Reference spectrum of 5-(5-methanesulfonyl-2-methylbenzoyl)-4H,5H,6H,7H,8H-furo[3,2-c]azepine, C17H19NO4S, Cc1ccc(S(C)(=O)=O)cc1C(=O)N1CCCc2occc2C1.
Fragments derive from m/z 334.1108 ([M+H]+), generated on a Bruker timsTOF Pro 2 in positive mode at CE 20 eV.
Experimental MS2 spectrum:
m/z 120.081 , 56; 121.065 , 744; 197.027 , 999; 334.112 , 407
Collision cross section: 176.6
